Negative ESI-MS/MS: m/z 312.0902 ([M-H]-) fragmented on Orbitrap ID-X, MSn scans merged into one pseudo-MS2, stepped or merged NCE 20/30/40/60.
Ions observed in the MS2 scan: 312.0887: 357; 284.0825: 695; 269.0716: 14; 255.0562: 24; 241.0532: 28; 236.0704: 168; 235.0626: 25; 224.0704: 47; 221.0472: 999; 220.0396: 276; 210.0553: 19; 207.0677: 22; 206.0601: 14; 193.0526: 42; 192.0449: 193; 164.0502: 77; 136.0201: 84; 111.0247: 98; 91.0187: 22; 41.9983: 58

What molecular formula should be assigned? C15H12FN5O2
Top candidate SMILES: COc1ccc(C(=O)Nc2cccc(-c3nn[nH]n3)c2)c(F)c1
